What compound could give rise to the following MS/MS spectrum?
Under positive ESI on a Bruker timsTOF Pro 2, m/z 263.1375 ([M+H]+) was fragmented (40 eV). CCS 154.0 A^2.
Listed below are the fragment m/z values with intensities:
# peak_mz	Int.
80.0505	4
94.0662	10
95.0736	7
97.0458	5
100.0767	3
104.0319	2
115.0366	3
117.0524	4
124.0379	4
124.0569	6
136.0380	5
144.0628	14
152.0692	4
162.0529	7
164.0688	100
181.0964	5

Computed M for [M+H]+: 263.1375 - 1.0073 = 262.1302
Q: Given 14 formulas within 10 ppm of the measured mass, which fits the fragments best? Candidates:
C12H17F3N2O +3.5 ppm, 100%
C10H14N8O +4.4 ppm, 85%
C15H16F2N2 +7.9 ppm, 30%
C9H18N4O5 +9.6 ppm, 81%
Fragment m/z 104.0319 (C4H4F2N+) is derivable from C12H17F3N2O only; C10H14N8O lacks the atoms for it.
Fragment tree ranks C12H17F3N2O first (+3.5 ppm, RDBE 4).
Formulas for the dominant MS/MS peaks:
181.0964 C7H12F3N2+, loss of C5H6O
164.0688 C7H9F3N+, loss of C5H9NO
162.0529 C7H7F3N+, loss of C5H11NO
136.0380 C5H5F3N+, loss of C7H13NO
95.0736 C6H9N+, loss of C6H9F3NO
Structural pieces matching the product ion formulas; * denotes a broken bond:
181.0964 *NCC12CNCC1(C(F)(F)F)C2
164.0688 *CC12CNCC1(C(F)(F)F)C2
162.0529 *CC12CNCC1(C(F)(F)F)C2
95.0736 *CC12CNCC1(*)C2
The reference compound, O=C(NCC12CNCC1(C(F)(F)F)C2)C1CCC1, has the formula C12H17F3N2O.
